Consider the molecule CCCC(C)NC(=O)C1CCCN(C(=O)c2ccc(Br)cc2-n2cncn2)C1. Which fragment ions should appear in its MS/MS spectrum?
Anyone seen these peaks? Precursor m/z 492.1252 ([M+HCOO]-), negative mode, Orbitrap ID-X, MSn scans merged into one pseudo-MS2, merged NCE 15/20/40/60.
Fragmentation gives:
- +++ >30%: 44.9978,197.1659
- ++ 5-30%: 58.0297,78.9188,128.1081,194.9564,446.1208
- + <5%: 237.9622
